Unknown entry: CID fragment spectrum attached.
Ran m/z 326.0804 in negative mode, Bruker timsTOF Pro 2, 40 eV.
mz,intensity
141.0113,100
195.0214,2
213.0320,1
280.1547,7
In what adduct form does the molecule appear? [M-H]-. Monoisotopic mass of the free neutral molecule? 327.0874. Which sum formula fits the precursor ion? C15H17ClNO5-. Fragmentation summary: 141.0113 C7H6ClO-. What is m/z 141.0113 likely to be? C7H6ClO-. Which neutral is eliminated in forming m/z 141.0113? C8H11NO4. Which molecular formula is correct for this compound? C15H18ClNO5. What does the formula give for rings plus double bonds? 7. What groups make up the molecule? carboxylic acid, amide, benzene ring, morpholine, aryl chloride. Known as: 4-[2-(2-chloro-5-methylphenoxy)propanoyl]morpholine-3-carboxylic acid. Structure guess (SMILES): Cc1ccc(Cl)c(OC(C)C(=O)N2CCOCC2C(=O)O)c1.
